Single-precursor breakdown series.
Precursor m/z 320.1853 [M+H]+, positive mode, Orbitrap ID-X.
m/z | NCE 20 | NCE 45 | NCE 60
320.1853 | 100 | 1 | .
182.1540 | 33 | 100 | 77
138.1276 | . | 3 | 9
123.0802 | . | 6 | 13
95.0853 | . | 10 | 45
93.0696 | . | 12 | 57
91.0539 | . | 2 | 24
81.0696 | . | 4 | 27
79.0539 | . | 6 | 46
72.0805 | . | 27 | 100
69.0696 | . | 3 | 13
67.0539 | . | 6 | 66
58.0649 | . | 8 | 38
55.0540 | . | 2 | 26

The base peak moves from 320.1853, C18H26NO4+, at the lowest energy to 72.0805, C4H10N+, at the highest.
1. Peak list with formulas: 182.1540 C11H20NO+, 123.0802 C8H11O+, 95.0853 C7H11+, 93.0696 C7H9+, 91.0539 C7H7+, 81.0696 C6H9+, 79.0539 C6H7+, 72.0805 C4H10N+
2. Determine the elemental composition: C18H25NO4
3. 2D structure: c1ccc(OCCN2CCCC3(CCOCC3)C2)c(C(=O)O)c1
4. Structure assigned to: 2-(2-{9-oxa-2-azaspiro[5.5]undecan-2-yl}ethoxy)benzoic acid
